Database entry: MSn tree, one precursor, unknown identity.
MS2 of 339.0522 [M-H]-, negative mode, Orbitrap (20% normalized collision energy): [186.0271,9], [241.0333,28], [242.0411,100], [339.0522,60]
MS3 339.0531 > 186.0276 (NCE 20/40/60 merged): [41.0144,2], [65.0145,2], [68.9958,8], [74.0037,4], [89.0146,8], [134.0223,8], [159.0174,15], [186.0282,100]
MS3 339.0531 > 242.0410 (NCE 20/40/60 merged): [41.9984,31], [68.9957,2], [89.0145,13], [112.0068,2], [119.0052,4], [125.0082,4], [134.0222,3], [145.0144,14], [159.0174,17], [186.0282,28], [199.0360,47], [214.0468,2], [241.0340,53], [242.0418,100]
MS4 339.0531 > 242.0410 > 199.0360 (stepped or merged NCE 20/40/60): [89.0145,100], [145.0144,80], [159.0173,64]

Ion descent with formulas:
C14H10F3N4OS- -(C7H7NOS)-> C7H3F3N3-
{"formula": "C14H11F3N4OS", "smiles": "O=C(Cc1ccsc1)NCc1nnc2cc(C(F)(F)F)ccn12"}
